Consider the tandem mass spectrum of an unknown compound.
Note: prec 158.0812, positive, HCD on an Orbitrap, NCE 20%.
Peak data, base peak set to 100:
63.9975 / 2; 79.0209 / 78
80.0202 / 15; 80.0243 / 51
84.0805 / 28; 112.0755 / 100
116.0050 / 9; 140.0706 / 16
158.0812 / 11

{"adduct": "[M+H]+", "neutral_mass": "157.0739", "precursor_ion": "C7H12NO3+", "fragments": "140.0706 C7H10NO2+; 112.0755 C6H10NO+; 84.0805 C5H10N+", "neutral_losses": "H2O (water) to 140.0706, CH2O2 (formic acid (or H2O + CO)) to 112.0755", "diagnostic_ions": "84.0805 = tetrahydropyridinium (piperidine type)", "formula": "C7H11NO3", "rdbe": "3", "groups": "carboxylic acid; lactam", "name": "(2-oxopiperidin-1-yl)acetic acid", "smiles": "O=C(O)CN1CCCCC1=O"}
